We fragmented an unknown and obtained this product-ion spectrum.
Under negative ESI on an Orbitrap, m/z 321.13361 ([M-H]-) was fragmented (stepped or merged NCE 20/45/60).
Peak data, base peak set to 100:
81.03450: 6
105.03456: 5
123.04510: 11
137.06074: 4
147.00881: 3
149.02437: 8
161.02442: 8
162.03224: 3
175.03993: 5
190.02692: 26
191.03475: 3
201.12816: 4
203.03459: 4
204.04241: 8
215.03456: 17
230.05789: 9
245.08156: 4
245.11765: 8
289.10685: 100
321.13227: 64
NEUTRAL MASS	322.1416
FRAGMENTS	289.10685 C16H17O5-; 245.11765 C15H17O3-; 245.08156 C14H13O4-
FORMULA	C17H22O6
RDBE	7
GROUPS	lactone; ketone; phenol; methoxy; benzene ring
SMILES	COC1CCCC(C)OC(=O)Cc2cc(O)cc(O)c2C(=O)C1
NAME	11-beta-methoxycurvularin
MAIN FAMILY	Trichocomaceae
